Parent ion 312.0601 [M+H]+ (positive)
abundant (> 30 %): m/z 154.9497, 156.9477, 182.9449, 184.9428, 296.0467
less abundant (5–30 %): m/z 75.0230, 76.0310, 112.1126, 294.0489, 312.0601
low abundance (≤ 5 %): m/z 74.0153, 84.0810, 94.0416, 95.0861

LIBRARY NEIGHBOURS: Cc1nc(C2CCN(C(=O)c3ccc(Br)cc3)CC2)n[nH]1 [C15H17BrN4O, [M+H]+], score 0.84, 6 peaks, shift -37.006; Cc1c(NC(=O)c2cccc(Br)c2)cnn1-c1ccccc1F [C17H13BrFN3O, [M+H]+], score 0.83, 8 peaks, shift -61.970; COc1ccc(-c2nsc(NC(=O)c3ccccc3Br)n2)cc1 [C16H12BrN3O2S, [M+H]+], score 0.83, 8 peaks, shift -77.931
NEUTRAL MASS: 311.0521
FORMULA: C14H18BrNO2
PRECURSOR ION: C14H19BrNO2+
SMILES: CC(O)C1CCCCN1C(=O)c1ccccc1Br
INSTRUMENT: Bruker timsTOF Pro 2
COLLISION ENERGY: 20/40/60 eV combined
CCS: 155.8
